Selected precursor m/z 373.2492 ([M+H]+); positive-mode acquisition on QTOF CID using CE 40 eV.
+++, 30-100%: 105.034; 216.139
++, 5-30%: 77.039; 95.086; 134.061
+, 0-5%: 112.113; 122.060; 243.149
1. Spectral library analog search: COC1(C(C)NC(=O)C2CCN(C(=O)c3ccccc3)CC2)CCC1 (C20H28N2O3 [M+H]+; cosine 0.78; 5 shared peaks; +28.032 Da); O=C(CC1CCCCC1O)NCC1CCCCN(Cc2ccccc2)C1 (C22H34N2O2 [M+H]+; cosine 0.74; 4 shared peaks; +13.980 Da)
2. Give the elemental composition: C22H32N2O3
3. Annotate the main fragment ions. 216.139 C14H18NO+, 134.061 C8H8NO+, 105.034 C7H5O+, 95.086 C7H11+, 77.039 C6H5+
4. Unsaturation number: 8
5. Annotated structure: CCC1(C(=O)NCC2CCCCC2O)CCN(C(=O)c2ccccc2)CC1
